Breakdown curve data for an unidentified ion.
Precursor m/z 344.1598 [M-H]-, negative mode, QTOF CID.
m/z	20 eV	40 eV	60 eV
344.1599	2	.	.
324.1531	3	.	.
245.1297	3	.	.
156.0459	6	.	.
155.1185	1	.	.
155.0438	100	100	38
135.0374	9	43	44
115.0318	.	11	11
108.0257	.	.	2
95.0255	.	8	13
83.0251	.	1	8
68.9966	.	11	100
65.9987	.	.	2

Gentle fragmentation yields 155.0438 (C4H6F3N2O-) as the main ion, while stronger fragmentation makes 68.9966 (CF3-) the main ion.
{"fragments": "155.0438 C4H6F3N2O-; 135.0374 C4H5F2N2O-; 115.0318 C4H4FN2O-; 95.0255 C4H3N2O-; 68.9966 CF3-", "formula": "C16H22F3N3O2", "smiles": "Cc1cccc(C(C)(C)CNC(=O)NCC(=O)NCC(F)(F)F)c1"}
